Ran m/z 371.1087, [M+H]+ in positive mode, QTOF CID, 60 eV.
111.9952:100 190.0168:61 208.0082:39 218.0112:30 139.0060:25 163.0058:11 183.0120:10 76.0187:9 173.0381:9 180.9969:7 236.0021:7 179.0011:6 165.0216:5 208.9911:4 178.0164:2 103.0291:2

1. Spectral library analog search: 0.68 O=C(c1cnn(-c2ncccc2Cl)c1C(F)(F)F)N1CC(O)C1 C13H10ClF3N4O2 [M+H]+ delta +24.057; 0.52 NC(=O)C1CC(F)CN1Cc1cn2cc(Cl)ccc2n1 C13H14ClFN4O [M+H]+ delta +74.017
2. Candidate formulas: C16H17ClF2N4O2 (+1.7 ppm), C11H17F3N6O3S (-5.6 ppm), C12H13ClF2N10 (+8.9 ppm); 137 CHNOPSFCl formulas within 10 ppm
3. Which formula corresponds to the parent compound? C16H17ClF2N4O2
4. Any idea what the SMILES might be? CCC1CN(C(=O)c2cnn(-c3ncccc3Cl)c2C(F)F)CC1O
